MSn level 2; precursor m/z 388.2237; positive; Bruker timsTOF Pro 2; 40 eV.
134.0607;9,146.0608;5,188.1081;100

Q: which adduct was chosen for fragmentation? [M+H]+. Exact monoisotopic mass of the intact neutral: 387.2158. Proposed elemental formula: C21H29N3O4. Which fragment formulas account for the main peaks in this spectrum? 188.1081 C12H14NO+, 146.0608 C9H8NO+, 134.0607 C8H8NO+. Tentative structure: CNC(=O)C1(COC)CCCN1C(=O)C(C(C)C)N1Cc2ccccc2C1=O.
